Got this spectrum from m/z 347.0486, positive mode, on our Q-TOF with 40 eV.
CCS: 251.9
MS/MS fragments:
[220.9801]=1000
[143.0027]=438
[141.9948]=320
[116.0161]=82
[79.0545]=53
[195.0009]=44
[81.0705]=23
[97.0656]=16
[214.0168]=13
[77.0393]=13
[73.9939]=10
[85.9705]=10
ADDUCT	[M+H]+
FORMULA	C11H14N4O5S2
SMILES	CS(=O)(=O)Nc1nnc(NC(=O)C2(C(=O)O)CC=CCC2)s1
